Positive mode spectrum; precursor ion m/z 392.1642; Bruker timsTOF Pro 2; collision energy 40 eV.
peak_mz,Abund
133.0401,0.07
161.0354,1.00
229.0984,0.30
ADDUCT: [M+H]+
FORMULA: C19H25N3O4S
PRECURSOR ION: C19H26N3O4S+
FRAGMENTS: 229.0984 C13H13N2O2+, 161.0354 C8H5N2O2+, 133.0401 C7H5N2O+
SMILES: C1CN(C(=O)c2ccc3c(c2)[nH]c(=O)n3C2CCCC2)CC(C)CS1(=O)=O
